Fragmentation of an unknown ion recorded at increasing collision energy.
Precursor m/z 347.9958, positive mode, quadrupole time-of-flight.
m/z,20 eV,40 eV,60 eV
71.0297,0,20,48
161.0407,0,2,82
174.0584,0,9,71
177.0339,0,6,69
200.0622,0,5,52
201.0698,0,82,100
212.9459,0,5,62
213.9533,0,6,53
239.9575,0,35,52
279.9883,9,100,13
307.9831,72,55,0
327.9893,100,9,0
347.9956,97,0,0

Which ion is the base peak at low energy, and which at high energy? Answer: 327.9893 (C12H9BrF2N3O+) and 201.0698 (C11H8FN3+), respectively.
Note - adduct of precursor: [M+H]+. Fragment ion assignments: 327.9893 C12H9BrF2N3O+; 307.9831 C12H8BrFN3O+; 279.9883 C11H8BrFN3+; 213.9533 C7H4BrFN2+; 212.9459 C7H3BrFN2+; 201.0698 C11H8FN3+; 200.0622 C11H7FN3+; 177.0339 C8H4FN3O+. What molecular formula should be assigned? C12H9BrF3N3O. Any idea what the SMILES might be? O=C(Nc1nc2cc(Br)c(F)cc2[nH]1)C1(C(F)F)CC1.
